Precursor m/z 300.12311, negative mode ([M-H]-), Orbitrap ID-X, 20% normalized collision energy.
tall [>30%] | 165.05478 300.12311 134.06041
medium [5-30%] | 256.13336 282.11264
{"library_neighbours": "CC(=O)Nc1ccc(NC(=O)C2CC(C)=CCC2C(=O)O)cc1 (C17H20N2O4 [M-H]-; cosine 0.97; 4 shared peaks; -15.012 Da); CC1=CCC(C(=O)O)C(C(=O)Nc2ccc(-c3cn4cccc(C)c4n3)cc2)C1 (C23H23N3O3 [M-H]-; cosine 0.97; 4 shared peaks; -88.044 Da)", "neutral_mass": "301.1314", "candidate_formulas": "C12H20ClN5O2 (-0.6 ppm), C7H21Cl2N9 (+2.3 ppm), C17H19NO4 (-3.4 ppm), C9H21ClFN5O3 (-4.3 ppm), C10H24NO7P (+4.5 ppm); 16 CHNOPSFCl formulas within 5 ppm", "formula": "C17H19NO4", "fragments": "282.11264 C17H16NO3-; 256.13336 C16H18NO2-; 165.05478 C9H9O3-; 134.06041 C8H8NO-", "neutral_losses": "H2O (water) to 282.11264; CO2 (carbon dioxide) to 256.13336", "name": "3-[(3-acetylphenyl)carbamoyl]bicyclo[2.2.1]heptane-2-carboxylic acid", "smiles": "CC(=O)c1cccc(NC(=O)C2C3CCC(C3)C2C(=O)O)c1"}
